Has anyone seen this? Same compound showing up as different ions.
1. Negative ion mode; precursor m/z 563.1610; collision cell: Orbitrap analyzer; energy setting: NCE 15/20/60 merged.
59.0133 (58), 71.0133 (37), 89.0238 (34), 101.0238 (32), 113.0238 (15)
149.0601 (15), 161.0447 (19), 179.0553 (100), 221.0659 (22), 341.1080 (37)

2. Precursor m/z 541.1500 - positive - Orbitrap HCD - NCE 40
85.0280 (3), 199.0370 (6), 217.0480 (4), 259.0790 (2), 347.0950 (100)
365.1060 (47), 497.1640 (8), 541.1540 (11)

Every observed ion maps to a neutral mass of 518.1628 from 563.1610 as [M+HCOO]-, 518.1608 from 541.1500 as [M+Na]+.
Q: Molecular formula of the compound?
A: C22H30O14
Q: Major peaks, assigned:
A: from the [M+Na]+ precursor, 497.1640 C21H30NaO12+, 365.1060 C12H22NaO11+, 347.0950 C12H20NaO10+, 217.0480 C10H10NaO4+, 199.0370 C10H8NaO3+
Q: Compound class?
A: Organic oxygen compounds / Organooxygen compounds
Q: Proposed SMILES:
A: C=CC1C2=CCOC(=O)C2=COC1OC1OC(COC2OC(CO)C(O)C(O)C2O)C(O)C(O)C1O
Q: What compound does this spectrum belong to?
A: 6'-O-beta-D-Glucosylgentiopicroside
Q: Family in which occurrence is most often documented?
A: Gentianaceae
